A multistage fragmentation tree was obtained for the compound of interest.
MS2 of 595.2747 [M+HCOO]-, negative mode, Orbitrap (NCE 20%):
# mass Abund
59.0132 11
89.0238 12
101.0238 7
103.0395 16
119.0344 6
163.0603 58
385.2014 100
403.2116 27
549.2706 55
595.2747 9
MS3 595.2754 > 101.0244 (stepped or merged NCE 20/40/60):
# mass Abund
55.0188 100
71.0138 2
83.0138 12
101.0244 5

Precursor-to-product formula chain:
C30H43O12- -(C26H38O9)-> C4H5O3-
What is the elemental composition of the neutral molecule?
C29H42O10
Inferred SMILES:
C1CC2(C=O)C3CCC4(C)C(C5=CC(=O)OC5)CCC4(O)C3CCC2(O)CC1OC1OC(C)C(O)C(O)C1O
Give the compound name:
Convallatoxin
